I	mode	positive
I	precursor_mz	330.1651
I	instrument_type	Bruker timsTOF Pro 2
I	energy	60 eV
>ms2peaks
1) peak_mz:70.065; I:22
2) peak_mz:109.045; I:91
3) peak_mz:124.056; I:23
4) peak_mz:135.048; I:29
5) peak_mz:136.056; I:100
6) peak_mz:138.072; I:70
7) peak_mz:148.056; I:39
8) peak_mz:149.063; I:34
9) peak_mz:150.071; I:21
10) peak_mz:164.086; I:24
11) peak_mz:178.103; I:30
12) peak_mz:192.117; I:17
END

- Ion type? [M+H]+
- Formula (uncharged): C15H24FN3O2S
- Peak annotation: 178.103 C11H13FN+; 148.056 C9H7FN+; 138.072 C8H9FN+; 136.056 C8H7FN+; 109.045 C7H6F+
- Functional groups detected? aniline nitrogen; sulfonamide; benzene ring; piperidine; aryl fluoride
- SMILES: Cc1cc(F)ccc1N1CCCC(NS(=O)(=O)NC(C)C)C1
- Compound: {[1-(4-fluoro-2-methylphenyl)piperidin-3-yl]sulfamoyl}(propan-2-yl)amine
